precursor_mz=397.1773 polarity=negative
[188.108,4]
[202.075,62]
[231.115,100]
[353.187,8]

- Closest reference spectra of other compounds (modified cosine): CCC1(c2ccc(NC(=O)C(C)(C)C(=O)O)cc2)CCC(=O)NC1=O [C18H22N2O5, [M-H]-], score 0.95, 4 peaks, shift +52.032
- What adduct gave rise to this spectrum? [M-H]-
- From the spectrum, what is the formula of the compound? C22H26N2O5
- Annotated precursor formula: C22H25N2O5-
- What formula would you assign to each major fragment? 353.187 C21H25N2O3-, 231.115 C13H15N2O2-, 202.075 C11H10N2O2-, 188.108 C12H14NO-
- What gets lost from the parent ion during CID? CO2 (carbon dioxide) to 353.187
- Report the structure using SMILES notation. CCC1(c2ccc(NC(=O)C3(C(=O)O)CC4(CCC4)C3)cc2)CCC(=O)NC1=O
- Instrument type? Bruker timsTOF Pro 2
- Collision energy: 20/40/60 eV combined
- Collision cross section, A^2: 220.3
